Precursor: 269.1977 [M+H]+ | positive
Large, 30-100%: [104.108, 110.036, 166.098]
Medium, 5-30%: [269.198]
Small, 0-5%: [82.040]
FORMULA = C13H24N4O2
FRAGMENTS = 166.098 C8H12N3O+, 110.036 C4H4N3O+, 104.108 C5H14NO+, 82.040 C3H4N3+
RDBE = 4
SMILES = c1(NC(=O)N(CCO)C(C)C)cnn(CC(C)C)c1
NAME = 3-(2-hydroxyethyl)-1-[1-(2-methylpropyl)-1H-pyrazol-4-yl]-3-(propan-2-yl)urea
INSTRUMENT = Bruker timsTOF Pro 2
COLLISION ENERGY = 20/40/60 eV combined
CCS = 169.8
